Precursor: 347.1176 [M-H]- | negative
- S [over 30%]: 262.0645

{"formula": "C16H20N4O3S", "fragments": "262.0645 C12H12N3O2S-", "class": "Organoheterocyclic compounds > Pyridines and derivatives > Pyridinesulfonamides", "name": "Torasemide", "smiles": "Cc1cccc(Nc2ccncc2S(=O)(=O)NC(=O)NC(C)C)c1", "instrument": "Orbitrap ID-X", "collision_energy": "20% (normalized)"}
